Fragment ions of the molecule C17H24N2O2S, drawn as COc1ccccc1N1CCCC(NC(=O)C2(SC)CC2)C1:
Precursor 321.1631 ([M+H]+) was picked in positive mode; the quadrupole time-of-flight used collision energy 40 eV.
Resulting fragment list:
mz = [87.0270, 130.0655, 131.0728, 133.0526, 134.0600, 136.0762, 146.0606, 147.0682, 159.1044, 160.0759, 162.0918, 174.0916, 175.0987, 183.0715, 190.1230, 198.0953];
intensity = [0.17, 0.09, 0.07, 0.11, 0.09, 0.11, 0.06, 0.14, 0.16, 0.18, 0.52, 0.25, 0.13, 0.11, 1.00, 0.10];
assignment = ["C4H7S+", "C9H8N+", "C9H9N+", "C8H7NO+", "C8H8NO+", "C8H10NO+", "C9H8NO+", "C9H9NO+", "C11H13N+", "C10H10NO+", "C10H12NO+", "C11H12NO+", "C11H13NO+", "C9H13NOS+", "C12H16NO+", "C10H16NOS+"]
Ion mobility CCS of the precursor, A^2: 182.1
